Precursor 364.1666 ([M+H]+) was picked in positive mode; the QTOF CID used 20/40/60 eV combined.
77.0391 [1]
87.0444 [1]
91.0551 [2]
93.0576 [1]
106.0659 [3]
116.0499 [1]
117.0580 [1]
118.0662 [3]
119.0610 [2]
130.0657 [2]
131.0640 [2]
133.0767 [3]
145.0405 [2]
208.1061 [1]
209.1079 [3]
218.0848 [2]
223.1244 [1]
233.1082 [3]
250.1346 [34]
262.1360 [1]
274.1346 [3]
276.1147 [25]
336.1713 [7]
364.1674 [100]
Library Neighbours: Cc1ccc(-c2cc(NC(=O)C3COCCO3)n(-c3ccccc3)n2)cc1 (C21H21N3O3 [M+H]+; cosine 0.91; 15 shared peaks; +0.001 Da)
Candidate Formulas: C15H27Cl2N5O (+0.2 ppm), C15H26ClF4NO2 (+1.4 ppm), C21H21N3O3 (+2.8 ppm), C15H22N7O2P (+5.7 ppm), C10H27ClFN7O2S (-7.2 ppm); 68 CHNOPSFCl formulas within 10 ppm
Formula: C21H21N3O3
Precursor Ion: C21H22N3O3+
Smiles: Cc1cccc(-c2cc(NC(=O)C3COCCO3)n(-c3ccccc3)n2)c1
